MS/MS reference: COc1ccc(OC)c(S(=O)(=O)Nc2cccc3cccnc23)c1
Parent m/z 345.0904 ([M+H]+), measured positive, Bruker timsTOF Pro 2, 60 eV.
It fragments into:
144.069,100%;
117.058,37%;
143.061,5%;
90.047,3%;
77.038,2%
